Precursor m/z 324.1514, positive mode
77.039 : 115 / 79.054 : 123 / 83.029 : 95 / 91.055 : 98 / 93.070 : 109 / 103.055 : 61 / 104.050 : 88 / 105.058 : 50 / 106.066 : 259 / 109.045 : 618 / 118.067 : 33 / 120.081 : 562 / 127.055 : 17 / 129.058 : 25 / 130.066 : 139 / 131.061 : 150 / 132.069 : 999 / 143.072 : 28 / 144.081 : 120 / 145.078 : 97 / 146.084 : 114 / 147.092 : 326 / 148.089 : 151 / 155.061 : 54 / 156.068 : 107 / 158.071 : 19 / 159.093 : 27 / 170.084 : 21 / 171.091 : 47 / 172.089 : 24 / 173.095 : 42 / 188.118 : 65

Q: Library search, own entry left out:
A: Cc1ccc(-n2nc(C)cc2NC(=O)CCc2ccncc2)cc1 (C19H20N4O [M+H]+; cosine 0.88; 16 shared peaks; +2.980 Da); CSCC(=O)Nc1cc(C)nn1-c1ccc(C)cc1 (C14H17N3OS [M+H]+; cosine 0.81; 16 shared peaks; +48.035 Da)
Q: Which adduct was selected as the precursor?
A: [M+H]+
Q: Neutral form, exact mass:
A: 323.1434
Q: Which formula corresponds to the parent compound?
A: C19H18FN3O
Q: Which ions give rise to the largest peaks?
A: 156.068 C10H8N2+; 109.045 C7H6F+; 104.050 C7H6N+; 79.054 C6H7+; 77.039 C6H5+
Q: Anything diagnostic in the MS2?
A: 109.045 = fluorobenzyl, 77.039 = phenyl
Q: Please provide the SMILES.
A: n1(-c2ccc(C)cc2)nc(C)cc1NC(=O)Cc1ccccc1F
Q: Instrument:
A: Bruker timsTOF Pro 2
Q: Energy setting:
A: 60 eV
Q: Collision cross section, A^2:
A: 172.9
